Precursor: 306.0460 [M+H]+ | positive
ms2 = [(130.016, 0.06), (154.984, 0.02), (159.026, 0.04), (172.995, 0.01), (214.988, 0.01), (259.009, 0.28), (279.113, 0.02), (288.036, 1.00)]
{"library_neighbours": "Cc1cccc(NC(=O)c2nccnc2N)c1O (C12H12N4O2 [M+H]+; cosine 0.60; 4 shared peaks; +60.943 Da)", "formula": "C14H12ClN3OS", "fragments": "288.036 C14H11ClN3S+; 159.026 C10H7S+; 130.016 C4H5ClN3+", "rdbe": "10", "smiles": "OC(CNc1ncc(Cl)cn1)c1csc2ccccc12", "instrument": "Orbitrap ID-X", "collision_energy": "NCE 20%"}
